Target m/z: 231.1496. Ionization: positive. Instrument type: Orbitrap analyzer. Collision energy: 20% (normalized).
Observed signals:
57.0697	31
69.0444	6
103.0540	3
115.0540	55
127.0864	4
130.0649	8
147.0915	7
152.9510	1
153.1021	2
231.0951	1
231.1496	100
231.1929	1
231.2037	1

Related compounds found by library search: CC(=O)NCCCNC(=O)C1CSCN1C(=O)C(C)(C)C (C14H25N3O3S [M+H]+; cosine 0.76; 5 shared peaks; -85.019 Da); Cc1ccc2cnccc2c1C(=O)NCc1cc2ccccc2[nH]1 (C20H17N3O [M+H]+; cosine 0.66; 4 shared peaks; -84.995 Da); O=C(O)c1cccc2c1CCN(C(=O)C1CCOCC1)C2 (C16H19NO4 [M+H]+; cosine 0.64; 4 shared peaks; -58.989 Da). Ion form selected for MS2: [M+H]+. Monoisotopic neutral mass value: 230.1419. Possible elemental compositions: C14H18N2O (+1.8 ppm), C11H19FN2O2 (-3.2 ppm). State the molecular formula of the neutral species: C14H18N2O. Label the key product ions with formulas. 147.0915 C9H11N2+; 130.0649 C9H8N+; 127.0864 C6H11N2O+; 115.0540 C9H7+; 69.0444 C3H5N2+; 57.0697 C4H9+. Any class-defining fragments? 57.0697 = butyl cation. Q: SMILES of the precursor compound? CC(C)(C)C(=O)N1N=CCC1c1ccccc1.
